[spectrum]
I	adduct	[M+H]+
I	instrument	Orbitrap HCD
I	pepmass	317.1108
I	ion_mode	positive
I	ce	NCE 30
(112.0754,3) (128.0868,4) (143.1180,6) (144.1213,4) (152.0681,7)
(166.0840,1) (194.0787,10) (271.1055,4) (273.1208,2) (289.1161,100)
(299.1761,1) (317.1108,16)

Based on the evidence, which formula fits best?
C14H15F3N2O3
Structural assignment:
c1(C(=O)N2CCC(C(F)(F)F)C2(C)C)ccnc(C(=O)O)c1
